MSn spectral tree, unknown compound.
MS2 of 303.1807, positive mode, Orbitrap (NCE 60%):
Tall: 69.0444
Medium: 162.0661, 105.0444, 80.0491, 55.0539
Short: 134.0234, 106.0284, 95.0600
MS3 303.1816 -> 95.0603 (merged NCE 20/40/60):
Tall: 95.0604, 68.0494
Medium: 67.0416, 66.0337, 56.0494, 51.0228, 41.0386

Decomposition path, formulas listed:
C16H23N4O2+ -(C11H16N2O2)-> C5H7N2+
1. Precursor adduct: [M+H]+
2. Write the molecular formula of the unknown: C16H22N4O2
3. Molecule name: N-cycloheptyl-1-[(5-methyl-1,2,4-oxadiazol-3-yl)methyl]-1H-pyrrole-2-carboxamide
4. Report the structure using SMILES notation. Cc1nc(Cn2cccc2C(=O)NC2CCCCCC2)no1
